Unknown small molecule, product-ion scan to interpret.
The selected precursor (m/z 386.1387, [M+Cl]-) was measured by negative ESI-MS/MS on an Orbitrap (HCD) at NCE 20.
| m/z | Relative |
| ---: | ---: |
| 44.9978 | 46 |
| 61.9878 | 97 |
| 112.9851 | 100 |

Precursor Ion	C19H21ClN5O2-
Formula	C19H21N5O2
Rdbe	12
Groups	methoxy, urea, benzene ring, pyridine, imidazole
Smiles	COc1cccc(CCNC(=O)NCc2ccc(-n3ccnc3)nc2)c1
